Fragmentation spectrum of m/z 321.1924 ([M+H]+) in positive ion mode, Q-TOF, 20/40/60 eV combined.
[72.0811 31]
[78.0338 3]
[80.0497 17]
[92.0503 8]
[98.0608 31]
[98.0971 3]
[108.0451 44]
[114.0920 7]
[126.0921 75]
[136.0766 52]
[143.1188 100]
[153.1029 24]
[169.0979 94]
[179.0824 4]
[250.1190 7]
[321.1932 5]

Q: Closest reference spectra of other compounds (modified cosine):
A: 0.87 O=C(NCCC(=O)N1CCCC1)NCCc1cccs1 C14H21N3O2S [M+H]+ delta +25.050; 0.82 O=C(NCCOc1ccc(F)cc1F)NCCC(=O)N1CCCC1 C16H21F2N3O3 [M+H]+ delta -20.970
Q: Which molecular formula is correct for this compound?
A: C16H24N4O3
Q: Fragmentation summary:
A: 169.0979 C8H13N2O2+, 143.1188 C7H15N2O+, 136.0766 C8H10NO+, 126.0921 C7H12NO+, 108.0451 C6H6NO+
Q: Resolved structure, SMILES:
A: CCOc1ncccc1CNC(=O)NCCC(=O)N1CCCC1
